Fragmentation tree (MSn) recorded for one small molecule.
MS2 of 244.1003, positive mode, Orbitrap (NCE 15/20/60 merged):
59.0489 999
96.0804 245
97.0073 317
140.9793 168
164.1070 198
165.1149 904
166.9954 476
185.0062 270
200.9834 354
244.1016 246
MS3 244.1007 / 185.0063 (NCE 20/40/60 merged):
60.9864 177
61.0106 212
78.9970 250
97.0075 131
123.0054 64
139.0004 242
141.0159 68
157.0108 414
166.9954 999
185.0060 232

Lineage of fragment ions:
C11H18NO3S+, minus H13NO2 gives C11H5OS+
Adduct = [M+H-H2O]+
Formula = C11H19NO4S
Smiles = CC(C)(C(=O)N1CC(O)(C2CC2)C1)S(C)(=O)=O
